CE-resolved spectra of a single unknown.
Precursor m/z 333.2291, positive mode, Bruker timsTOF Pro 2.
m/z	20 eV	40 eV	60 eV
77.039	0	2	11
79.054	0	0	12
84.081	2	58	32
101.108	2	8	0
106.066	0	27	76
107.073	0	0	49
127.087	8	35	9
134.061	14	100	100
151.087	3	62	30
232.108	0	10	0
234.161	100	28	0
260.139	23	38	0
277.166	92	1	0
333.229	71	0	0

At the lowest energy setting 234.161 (C13H20N3O+) is the base peak; at the highest, 134.061 (C8H8NO+) is.
ADDUCT: [M+H]+
FRAGMENTS: 277.166 C14H21N4O2+; 260.139 C14H18N3O2+; 234.161 C13H20N3O+; 151.087 C8H11N2O+; 134.061 C8H8NO+; 127.087 C6H11N2O+; 107.073 C7H9N+; 106.066 C7H8N+
FORMULA: C18H28N4O2
SMILES: C(C(=O)NC1CCN(C(=O)NC(C)(C)C)CC1)c1ccc(C)nc1
